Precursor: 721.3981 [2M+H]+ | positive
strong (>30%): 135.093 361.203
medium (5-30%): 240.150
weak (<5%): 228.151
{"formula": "C22H24N4O", "smiles": "O=C(Nc1ccccc1)C(NCc1cc2n(n1)CCCC2)c1ccccc1", "name": "N,2-diphenyl-2-[({4H,5H,6H,7H-pyrazolo[1,5-a]pyridin-2-yl}methyl)amino]acetamide", "instrument": "Bruker timsTOF Pro 2", "collision_energy": "stepped 20/40/60 eV", "ccs": "269.7"}
